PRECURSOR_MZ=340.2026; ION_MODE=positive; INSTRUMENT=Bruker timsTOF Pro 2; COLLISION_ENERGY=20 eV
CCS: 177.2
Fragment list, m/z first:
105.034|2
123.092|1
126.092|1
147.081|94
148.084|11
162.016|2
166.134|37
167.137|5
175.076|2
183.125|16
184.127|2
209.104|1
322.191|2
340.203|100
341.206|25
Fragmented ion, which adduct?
[M+H]+
Fragment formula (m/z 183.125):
C10H17NO2+
Suggest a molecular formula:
C20H25N3O2
Substructures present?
amide; benzene ring; piperidine; imidazole
In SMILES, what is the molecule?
O=C(N1CCC(Cc2ncc[nH]2)CC1)C1(c2ccccc2)CCCO1
Exam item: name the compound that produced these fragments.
4-[(1H-imidazol-2-yl)methyl]-1-(2-phenyloxolane-2-carbonyl)piperidine
